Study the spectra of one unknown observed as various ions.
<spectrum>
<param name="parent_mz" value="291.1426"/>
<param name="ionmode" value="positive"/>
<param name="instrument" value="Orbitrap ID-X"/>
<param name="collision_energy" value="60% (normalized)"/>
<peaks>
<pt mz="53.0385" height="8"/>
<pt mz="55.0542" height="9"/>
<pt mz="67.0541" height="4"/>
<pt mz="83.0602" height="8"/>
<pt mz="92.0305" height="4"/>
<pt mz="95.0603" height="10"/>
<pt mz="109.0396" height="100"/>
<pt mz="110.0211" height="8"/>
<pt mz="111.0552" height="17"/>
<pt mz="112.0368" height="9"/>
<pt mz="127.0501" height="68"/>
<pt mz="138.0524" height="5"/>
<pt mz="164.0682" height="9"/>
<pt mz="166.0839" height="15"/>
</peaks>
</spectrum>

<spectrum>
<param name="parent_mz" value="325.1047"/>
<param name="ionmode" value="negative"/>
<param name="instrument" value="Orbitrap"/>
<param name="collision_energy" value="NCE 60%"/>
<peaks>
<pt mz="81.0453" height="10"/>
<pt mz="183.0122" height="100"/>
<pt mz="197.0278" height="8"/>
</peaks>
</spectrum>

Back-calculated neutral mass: 290.1353 from 291.1426 as [M+H]+, 290.1353 from 325.1047 as [M+Cl]-.
1. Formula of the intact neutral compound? C12H17F3N4O
2. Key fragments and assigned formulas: from the [M+H]+ precursor, 166.0839 C7H11F3N+; 111.0552 C5H7N2O+; 109.0396 C5H5N2O+; 95.0603 C5H7N2+; 55.0542 C4H7+
3. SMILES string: C1(CNC(=O)c2cc(C)[nH]n2)CCN(CC(F)(F)F)C1
4. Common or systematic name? 3-methyl-N-{[1-(2,2,2-trifluoroethyl)pyrrolidin-3-yl]methyl}-1H-pyrazole-5-carboxamide
